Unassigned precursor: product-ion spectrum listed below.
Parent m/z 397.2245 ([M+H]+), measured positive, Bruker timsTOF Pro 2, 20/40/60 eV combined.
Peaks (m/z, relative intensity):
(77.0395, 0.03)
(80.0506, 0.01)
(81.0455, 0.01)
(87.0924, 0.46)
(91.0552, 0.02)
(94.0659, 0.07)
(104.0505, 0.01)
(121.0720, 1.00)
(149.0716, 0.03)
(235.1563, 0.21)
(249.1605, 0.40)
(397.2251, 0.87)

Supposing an [M+H]+ ion, M works out to 397.2245 - 1.0073 = 396.2172 Da.
Got 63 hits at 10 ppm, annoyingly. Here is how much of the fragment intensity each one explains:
C19H29FN4O4 -0.2 ppm, 100%
C15H28N10OS +1.0 ppm, 100%
C20H33N2O4P -1.4 ppm, 100%
C22H28N4O3 +2.7 ppm, 100%
Tied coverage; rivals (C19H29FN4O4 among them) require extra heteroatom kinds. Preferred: C22H28N4O3, +2.7 ppm, RDBE 11.
So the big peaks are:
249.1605 C14H21N2O2+, loss of C8H8N2O
235.1563 C12H19N4O+, loss of C10H10O2
94.0659 C6H8N+, loss of C16H21N3O3
87.0924 C4H11N2+, loss of C18H18N2O3
Possible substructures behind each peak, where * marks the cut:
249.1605 *N1CCN(C(=O)CCc2ccc(OC)cc2)CC1
235.1563 *N1CCN(C(=O)C2CCc3[nH]ncc3C2)CC1
87.0924 *N1CCN(*)CC1
Identified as COc1ccc(CCC(=O)N2CCN(C(=O)C3CCc4[nH]ncc4C3)CC2)cc1 (molecular formula C22H28N4O3).
Can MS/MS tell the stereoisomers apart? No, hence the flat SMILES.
